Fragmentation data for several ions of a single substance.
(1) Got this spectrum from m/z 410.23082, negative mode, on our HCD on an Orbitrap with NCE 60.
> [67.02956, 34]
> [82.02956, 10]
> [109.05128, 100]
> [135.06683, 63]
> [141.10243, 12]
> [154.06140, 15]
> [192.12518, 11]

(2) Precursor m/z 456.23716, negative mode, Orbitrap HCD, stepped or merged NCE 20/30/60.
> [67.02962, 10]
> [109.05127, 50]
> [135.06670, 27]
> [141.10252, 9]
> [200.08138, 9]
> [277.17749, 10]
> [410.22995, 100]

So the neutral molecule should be 411.2381 from 410.23082 as [M-H]-, 411.2390 from 456.23716 as [M+HCOO]-.
Q: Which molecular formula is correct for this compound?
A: C21H29N7O2
Q: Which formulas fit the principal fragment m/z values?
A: from the [M-H]- precursor, 192.12518 C9H14N5-, 109.05128 C4H5N4-, 82.02956 C4H4NO-, 67.02956 C3H3N2-
Q: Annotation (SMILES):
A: CC(C)NC(=O)CN1CCN(c2ncc(C(=O)NCc3ccccc3)c(N)n2)CC1
Q: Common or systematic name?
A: 4-AMINO-N-BENZYL-2-(4-{[(PROPAN-2-YL)CARBAMOYL]METHYL}PIPERAZIN-1-YL)PYRIMIDINE-5-CARBOXAMIDE
